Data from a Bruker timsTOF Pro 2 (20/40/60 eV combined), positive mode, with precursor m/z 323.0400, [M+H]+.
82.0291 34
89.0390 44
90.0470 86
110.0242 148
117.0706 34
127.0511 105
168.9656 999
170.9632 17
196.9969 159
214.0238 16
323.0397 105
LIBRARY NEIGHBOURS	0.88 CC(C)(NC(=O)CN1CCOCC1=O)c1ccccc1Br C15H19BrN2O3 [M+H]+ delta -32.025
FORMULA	C14H15BrN2O2
PRECURSOR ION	C14H16BrN2O2+
SMILES	CC(Cc1ccccc1Br)NC(=O)Cc1ccon1
